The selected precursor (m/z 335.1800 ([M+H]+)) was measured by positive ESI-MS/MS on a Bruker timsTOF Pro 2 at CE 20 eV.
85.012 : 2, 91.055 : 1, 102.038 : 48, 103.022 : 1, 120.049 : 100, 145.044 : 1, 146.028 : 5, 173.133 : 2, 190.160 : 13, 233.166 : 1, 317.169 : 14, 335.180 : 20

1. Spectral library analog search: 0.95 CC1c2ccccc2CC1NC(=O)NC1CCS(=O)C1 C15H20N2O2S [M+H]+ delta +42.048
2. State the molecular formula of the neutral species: C18H26N2O2S
3. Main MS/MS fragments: 317.169 C18H25N2OS+; 190.160 C13H20N+; 146.028 C5H8NO2S+; 120.049 C4H10NOS+; 102.038 C4H8NS+
4. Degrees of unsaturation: 7
5. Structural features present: urea, benzene ring
6. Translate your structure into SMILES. O=C(NCC1(Cc2ccccc2)CCCC1)NC1CCS(=O)C1
